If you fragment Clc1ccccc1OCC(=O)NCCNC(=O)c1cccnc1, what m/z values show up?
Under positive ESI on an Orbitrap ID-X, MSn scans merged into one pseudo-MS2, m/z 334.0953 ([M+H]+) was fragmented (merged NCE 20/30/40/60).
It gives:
- Major (30-100%): 78.0337 [C5H4N+] 84.0681 [C4H8N2+] 85.0520 [C4H7NO+] 106.0286 [C6H4NO+] 149.0708 [C8H9N2O+] 211.0633 [C10H12ClN2O+] 212.0474 [C10H11ClNO2+] 334.0952 [C16H17ClN3O3+]
